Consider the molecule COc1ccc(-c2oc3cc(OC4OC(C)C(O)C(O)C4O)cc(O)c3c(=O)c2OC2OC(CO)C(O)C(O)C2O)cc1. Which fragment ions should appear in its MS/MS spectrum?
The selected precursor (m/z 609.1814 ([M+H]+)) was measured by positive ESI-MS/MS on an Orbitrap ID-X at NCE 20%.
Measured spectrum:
```
85.028,"5";
129.054,"4";
301.071,"100"
```
